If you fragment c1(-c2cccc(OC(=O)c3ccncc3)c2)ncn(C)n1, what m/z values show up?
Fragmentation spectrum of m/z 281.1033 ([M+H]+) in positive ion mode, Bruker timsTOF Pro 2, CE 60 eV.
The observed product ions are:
+++ (30-100%): 79.0417 / 78.0341 | ++ (5-30%): 147.0790 / 106.0288
Collision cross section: 175.4
